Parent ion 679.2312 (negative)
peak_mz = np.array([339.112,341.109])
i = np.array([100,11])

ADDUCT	[2M-H]-
FORMULA	C16H21ClN2O4
FRAGMENTS	339.112 C16H20ClN2O4-
INSTRUMENT	Bruker timsTOF Pro 2
COLLISION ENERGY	20/40/60 eV combined
CCS	265.1
